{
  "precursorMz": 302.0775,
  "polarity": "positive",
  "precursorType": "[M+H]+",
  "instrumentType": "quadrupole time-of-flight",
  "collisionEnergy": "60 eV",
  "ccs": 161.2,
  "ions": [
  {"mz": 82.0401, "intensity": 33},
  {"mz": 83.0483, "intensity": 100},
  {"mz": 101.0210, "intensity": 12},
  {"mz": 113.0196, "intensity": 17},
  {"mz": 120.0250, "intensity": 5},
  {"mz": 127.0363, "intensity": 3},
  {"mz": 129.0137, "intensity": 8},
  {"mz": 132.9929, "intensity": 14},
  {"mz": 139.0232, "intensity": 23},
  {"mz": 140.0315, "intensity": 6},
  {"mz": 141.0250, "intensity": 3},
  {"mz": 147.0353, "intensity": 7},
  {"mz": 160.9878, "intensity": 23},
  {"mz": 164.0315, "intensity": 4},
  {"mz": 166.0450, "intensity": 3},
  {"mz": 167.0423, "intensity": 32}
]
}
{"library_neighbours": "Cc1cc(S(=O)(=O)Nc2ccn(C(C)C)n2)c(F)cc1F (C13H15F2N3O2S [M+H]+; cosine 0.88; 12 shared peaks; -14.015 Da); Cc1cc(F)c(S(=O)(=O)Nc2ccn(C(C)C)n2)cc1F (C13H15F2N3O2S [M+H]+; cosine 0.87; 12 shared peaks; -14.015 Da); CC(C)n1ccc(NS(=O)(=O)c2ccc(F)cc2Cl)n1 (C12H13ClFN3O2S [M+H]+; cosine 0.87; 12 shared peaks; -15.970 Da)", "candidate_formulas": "C10H7F4N7 (+1.1 ppm), C12H13F2N3O2S (+1.9 ppm), C14H14ClF2NO2 (+7.0 ppm), C9H17FNO7P (-8.1 ppm); 45 CHNOPSFCl formulas within 10 ppm", "formula": "C12H13F2N3O2S", "rdbe": "7", "groups": "sulfonamide; benzene ring; pyrazole; aryl fluoride", "smiles": "CC(C)n1nccc1NS(=O)(=O)c1ccc(F)cc1F"}
